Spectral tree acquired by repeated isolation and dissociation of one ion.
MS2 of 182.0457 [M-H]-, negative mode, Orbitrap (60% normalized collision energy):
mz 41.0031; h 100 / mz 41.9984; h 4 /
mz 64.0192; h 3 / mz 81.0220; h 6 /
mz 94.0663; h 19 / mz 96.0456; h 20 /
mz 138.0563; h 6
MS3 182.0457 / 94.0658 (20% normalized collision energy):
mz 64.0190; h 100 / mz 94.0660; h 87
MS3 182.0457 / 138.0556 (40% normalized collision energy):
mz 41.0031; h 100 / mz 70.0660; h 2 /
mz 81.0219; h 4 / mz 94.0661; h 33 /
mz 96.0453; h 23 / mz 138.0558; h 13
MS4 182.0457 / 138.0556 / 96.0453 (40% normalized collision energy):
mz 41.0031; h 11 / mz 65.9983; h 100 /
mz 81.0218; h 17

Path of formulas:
C8H8NO4-, minus C2O4 gives C6H8N-
C8H8NO4-, minus CO2 gives C7H8NO2-, minus C2H2O gives C5H6NO-
Anyone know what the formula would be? C8H9NO4. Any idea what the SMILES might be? c1(=O)cc(O)cc(C)n1CC(=O)O.
